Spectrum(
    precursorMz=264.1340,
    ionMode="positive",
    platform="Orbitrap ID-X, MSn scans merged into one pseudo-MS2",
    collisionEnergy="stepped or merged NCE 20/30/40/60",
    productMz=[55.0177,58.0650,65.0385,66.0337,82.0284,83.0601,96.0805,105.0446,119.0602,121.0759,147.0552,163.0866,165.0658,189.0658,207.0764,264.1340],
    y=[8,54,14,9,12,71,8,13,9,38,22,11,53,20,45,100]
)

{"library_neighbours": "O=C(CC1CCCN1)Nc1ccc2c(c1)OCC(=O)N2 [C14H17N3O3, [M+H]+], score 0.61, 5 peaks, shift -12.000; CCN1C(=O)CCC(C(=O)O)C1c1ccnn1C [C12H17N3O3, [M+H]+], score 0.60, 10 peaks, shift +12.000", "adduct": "[M+H]+", "neutral_mass": "263.1270", "candidate_formulas": "C13H17N3O3 (-1.0 ppm), C8H18ClN7O (+2.2 ppm), C7H18N7O2P (+2.9 ppm); 5 CHNOPSFCl formulas within 5 ppm", "formula": "C13H17N3O3", "fragments": "207.0764 C10H11N2O3+; 165.0658 C8H9N2O2+; 121.0759 C7H9N2+; 83.0601 C4H7N2+; 58.0650 C3H8N+", "groups": "carboxylic acid; lactam; pyrazole", "smiles": "Cn1nccc1C1C(C(=O)O)CCC(=O)N1C1CC1", "name": "1-cyclopropyl-2-(1-methyl-1H-pyrazol-5-yl)-6-oxopiperidine-3-carboxylic acid"}
